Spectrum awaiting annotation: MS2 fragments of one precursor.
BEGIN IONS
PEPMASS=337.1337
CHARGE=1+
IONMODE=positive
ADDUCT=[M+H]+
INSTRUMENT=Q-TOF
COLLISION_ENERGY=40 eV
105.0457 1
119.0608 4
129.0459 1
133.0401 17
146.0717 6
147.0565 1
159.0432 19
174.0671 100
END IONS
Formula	C15H20N4O3S
Groups	amide, pyrazole
Smiles	CC1CN(C(=O)c2c[nH]cc2-c2cnn(C)c2)CCS(=O)(=O)C1
